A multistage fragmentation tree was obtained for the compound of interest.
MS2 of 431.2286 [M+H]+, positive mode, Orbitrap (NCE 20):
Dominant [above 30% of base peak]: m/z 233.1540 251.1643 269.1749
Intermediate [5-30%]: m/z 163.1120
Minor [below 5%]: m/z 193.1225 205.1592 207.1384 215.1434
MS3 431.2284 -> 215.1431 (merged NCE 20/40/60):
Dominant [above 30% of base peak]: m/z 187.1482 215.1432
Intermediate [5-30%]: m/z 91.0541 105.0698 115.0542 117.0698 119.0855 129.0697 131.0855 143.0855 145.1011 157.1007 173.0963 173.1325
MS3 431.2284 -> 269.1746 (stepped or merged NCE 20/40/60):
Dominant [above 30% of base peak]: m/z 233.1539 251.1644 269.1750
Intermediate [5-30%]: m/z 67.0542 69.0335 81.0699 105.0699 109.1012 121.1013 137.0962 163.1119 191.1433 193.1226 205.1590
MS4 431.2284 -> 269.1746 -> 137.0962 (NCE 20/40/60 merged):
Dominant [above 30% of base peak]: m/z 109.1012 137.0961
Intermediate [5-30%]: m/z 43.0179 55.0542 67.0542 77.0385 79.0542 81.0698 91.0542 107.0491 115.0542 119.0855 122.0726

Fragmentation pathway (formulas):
C21H35O9+ -(C6H16O8)-> C15H19O+
C21H35O9+ -(C6H10O5)-> C15H25O4+ -(C6H12O3)-> C9H13O+
{"formula": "C21H34O9", "np_class": "Terpenoids; Sesquiterpenoids; Guaiane sesquiterpenoids", "smiles": "CC1=C2CC(O)(C(C)(C)O)C(OC3OC(CO)C(O)C(O)C3O)CC(C)C2CC1=O"}
